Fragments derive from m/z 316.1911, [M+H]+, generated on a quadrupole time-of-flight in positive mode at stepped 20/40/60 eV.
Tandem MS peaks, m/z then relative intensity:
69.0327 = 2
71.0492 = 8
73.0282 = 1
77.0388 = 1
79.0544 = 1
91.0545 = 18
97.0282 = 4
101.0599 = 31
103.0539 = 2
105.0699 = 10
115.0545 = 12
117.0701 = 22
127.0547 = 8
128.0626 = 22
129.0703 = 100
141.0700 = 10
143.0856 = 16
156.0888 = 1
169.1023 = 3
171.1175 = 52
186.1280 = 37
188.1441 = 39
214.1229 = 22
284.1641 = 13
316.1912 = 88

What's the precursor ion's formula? C19H26NO3+
Label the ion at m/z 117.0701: C9H9+
Q: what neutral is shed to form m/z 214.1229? C5H10O2
Diagnostic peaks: 91.0545 = benzyl/tropylium
State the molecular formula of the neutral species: C19H25NO3
Ring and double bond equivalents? 8
Library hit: 2'-(3-methoxyoxolane-3-carbonyl)-2',3'-dihydro-1'H-spiro[cyclopentane-1,4'-isoquinoline]
Structure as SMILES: COC1(C(=O)N2Cc3ccccc3C3(CCCC3)C2)CCOC1
